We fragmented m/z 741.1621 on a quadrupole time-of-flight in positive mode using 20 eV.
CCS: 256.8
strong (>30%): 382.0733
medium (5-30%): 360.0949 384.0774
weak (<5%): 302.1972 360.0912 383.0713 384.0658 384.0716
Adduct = [2M+Na]+
Neutral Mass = 359.0852
Formula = C16H14FN5O2S
